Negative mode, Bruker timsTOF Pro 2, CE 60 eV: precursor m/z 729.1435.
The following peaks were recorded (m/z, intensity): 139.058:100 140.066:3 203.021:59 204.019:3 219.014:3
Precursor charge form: [2M-H]-
Exact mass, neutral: 365.0756
What's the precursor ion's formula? C34H37N2O8S4-
Peak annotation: 203.021 C8H11O2S2-; 140.066 C8H12S-; 139.058 C8H11S-
Looking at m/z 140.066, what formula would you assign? C8H12S-
Top-ranked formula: C17H19NO4S2
In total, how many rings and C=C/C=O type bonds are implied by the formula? 9
Please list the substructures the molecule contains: carboxylic acid, aniline nitrogen, sulfonamide, benzene ring, thiophene
Any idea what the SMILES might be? CC(C)(C)c1ccc(S(=O)(=O)N2c3ccccc3CC2C(=O)O)s1
